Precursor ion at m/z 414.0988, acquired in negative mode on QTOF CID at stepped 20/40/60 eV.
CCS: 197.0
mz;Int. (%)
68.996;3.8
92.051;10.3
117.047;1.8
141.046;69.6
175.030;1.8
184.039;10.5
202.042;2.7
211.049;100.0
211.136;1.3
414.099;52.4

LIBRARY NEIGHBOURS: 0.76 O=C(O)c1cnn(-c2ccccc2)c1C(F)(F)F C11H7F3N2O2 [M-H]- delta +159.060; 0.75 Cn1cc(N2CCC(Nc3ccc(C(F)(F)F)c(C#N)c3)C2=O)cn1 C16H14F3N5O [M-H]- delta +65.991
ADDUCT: [M-H]-
FORMULA: C20H13F4N5O
SMILES: O=C(Nc1ccc(-n2cccn2)c(F)c1)c1cnn(-c2ccccc2)c1C(F)(F)F
